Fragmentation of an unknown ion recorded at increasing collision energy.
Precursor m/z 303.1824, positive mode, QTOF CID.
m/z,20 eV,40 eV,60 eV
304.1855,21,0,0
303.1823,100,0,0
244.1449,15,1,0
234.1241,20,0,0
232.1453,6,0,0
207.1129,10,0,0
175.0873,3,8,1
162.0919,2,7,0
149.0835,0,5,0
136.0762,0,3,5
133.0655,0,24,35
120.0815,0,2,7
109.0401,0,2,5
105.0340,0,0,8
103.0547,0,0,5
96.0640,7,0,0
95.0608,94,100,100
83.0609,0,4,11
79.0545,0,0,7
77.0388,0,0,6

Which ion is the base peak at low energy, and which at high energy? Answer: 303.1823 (C16H23N4O2+) and 95.0608 (C5H7N2+), respectively.
Adduct	[M+H]+
Fragments	244.1449 C14H18N3O+, 207.1129 C11H15N2O2+, 133.0655 C9H9O+, 95.0608 C5H7N2+, 83.0609 C4H7N2+
Formula	C16H22N4O2
Smiles	CC(=O)NCc1ccc(C2CCCN2Cc2cncn2C)o1
